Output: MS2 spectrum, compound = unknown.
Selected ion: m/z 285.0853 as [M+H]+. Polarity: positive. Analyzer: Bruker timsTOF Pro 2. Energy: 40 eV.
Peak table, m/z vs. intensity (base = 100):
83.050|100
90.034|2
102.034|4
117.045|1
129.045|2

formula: C13H11F3N2O2
name: 5-(2-methylcyclopropyl)-3-[2-(trifluoromethoxy)phenyl]-1,2,4-oxadiazole
smiles: CC1CC1c1nc(-c2ccccc2OC(F)(F)F)no1
